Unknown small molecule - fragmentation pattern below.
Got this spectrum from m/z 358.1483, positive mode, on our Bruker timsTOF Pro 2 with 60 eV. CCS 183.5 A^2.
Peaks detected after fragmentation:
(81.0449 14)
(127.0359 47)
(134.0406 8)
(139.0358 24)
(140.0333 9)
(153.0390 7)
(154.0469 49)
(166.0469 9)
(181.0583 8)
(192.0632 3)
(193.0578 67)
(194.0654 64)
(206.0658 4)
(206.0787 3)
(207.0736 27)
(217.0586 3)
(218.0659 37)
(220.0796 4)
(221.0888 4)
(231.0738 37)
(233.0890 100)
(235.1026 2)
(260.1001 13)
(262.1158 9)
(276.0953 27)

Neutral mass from [M+H]+: 358.1483 - 1.0073 = 357.1410 Da.
Accurate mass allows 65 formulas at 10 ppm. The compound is C18H17F2N5O (+2.5 ppm, 12 rings plus double bonds).
Fragment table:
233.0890 C13H11F2N2+, loss of C5H7N3O
231.0738 C13H9F2N2+, loss of C5H9N3O
218.0659 C12H8F2N2+, loss of C6H10N3O
194.0654 C10H8F2N2+, loss of C8H10N3O
193.0578 C10H7F2N2+, loss of C8H11N3O
The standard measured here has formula C18H17F2N5O and structure O=C(Cn1cccn1)NC1CCc2nc(-c3ccc(F)cc3F)cn2C1.
